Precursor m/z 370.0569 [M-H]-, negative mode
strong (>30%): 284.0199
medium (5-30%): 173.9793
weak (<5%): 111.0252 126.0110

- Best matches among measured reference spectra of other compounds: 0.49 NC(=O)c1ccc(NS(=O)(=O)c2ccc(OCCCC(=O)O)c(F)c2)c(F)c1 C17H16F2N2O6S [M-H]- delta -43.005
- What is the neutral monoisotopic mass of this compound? 371.0639
- Possible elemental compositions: C16H15F2NO5S (+0.7 ppm), C12H9ClF3N9 (+5.5 ppm), C8H18Cl2F3N7S (-8.6 ppm); 147 CHNOPSFCl formulas within 10 ppm
- What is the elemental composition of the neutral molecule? C16H15F2NO5S
- Label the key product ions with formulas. 284.0199 C12H8F2NO3S-, 173.9793 C6H3FO3S-, 111.0252 C6H4FO-
- Structure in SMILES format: O=C(O)CCCOc1ccc(S(=O)(=O)Nc2ccccc2F)cc1F
- Instrument: Bruker timsTOF Pro 2
- CE: 20 eV
- CCS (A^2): 250.2
